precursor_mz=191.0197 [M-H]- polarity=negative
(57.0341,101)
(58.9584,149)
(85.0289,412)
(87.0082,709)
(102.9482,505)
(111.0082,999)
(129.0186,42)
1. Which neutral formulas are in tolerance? C6H8O7 (-0.1 ppm), C7H7ClF2N2 (+2.1 ppm), C7H12O2S2 (-4.7 ppm)
2. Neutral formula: C6H8O7
3. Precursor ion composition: C6H7O7-
4. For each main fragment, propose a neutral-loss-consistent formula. 111.0082 C5H3O3-, 87.0082 C3H3O3-, 85.0289 C4H5O2-
5. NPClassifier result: Fatty acids; Fatty Acids and Conjugates; Hydroxy fatty acids
6. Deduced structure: O=C(O)CC(O)(CC(=O)O)C(=O)O
7. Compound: citric acid
8. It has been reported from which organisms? Caenorhabditis elegans, Aronia melanocarpa, Vaccinium macrocarpon, among others
9. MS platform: Orbitrap ID-X
10. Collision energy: 30% (normalized)
